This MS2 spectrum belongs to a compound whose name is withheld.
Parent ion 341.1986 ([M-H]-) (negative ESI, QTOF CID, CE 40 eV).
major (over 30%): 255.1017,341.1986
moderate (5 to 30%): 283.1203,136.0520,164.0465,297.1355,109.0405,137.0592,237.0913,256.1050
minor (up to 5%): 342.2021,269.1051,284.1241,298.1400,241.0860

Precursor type [M-H]-; M(neutral) = 341.1986 + 1.0073 = 342.2059 Da.
Formula: C19H26N4O2, +0.9 ppm, RDBE 9 (one of 33 candidates at 10 ppm).
Key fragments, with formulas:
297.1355 C16H17N4O2-, loss of C3H8
283.1203 C15H15N4O2-, loss of C4H10
269.1051 C14H13N4O2-, loss of C5H12
255.1017 C14H13N3O2-, loss of C5H12N
164.0465 C7H6N3O2-, loss of C12H19N
136.0520 C6H6N3O-, loss of C13H19NO
109.0405 C5H5N2O-, loss of C14H20N2O
Best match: CCN(Cc1ccc(C(=O)NCc2nc(C)cc(=O)[nH]2)cc1)C(C)C [C19H26N4O2]
